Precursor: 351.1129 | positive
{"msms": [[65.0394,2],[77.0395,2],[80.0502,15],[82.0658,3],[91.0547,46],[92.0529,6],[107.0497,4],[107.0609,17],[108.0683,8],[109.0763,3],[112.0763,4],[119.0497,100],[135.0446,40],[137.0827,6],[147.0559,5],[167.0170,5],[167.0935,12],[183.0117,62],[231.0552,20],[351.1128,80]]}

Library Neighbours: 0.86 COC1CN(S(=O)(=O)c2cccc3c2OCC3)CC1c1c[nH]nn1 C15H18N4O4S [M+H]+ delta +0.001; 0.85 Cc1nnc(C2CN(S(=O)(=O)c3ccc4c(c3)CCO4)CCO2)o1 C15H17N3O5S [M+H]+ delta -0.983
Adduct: [M+H]+
Candidate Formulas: C20H18ClF3 (+2.0 ppm), C15H18N4O4S (+2.1 ppm), C13H21ClFN4O2P (-5.3 ppm), C10H24FN2O6PS (-5.9 ppm); 103 CHNOPSFCl formulas within 10 ppm
Formula: C15H18N4O4S
Fragments: 183.0117 C8H7O3S+; 119.0497 C8H7O+; 91.0547 C7H7+
Smiles: COC1CN(S(=O)(=O)c2ccc3c(c2)CCO3)CC1c1c[nH]nn1
Instrument: Bruker timsTOF Pro 2
Collision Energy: 20/40/60 eV combined
Ccs: 182.3
